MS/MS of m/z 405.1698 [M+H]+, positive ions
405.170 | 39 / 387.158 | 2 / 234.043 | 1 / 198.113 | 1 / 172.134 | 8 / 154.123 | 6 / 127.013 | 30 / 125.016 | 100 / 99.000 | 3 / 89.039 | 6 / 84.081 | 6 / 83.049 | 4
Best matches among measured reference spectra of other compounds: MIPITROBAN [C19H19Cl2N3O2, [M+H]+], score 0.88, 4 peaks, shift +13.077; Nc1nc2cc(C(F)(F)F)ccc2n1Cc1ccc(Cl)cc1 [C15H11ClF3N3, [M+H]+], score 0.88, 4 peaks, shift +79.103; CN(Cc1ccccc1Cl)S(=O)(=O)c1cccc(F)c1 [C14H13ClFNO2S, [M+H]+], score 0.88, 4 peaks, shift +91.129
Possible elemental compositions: C10H26ClFN10O2S (-2.0 ppm), C20H25ClN4O3 (+2.5 ppm), C13H28N2O12 (-4.2 ppm), C16H31Cl2FN2O4 (-4.9 ppm); 142 CHNOPSFCl formulas within 10 ppm
What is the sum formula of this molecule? C20H25ClN4O3
Any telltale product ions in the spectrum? 125.016 = chlorobenzyl
Unsaturation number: 10
Substructures: urea; benzene ring; morpholine; pyrazole; aryl chloride
Which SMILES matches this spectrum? CC1(C)CN(C(=O)Nc2cnn(Cc3ccc(Cl)cc3)c2)CC2(CCOC2)O1
What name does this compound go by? N-{1-[(4-chlorophenyl)methyl]-1H-pyrazol-4-yl}-7,7-dimethyl-2,6-dioxa-9-azaspiro[4.5]decane-9-carboxamide
MS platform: Bruker timsTOF Pro 2
Collision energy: 20/40/60 eV combined
CCS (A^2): 207.5
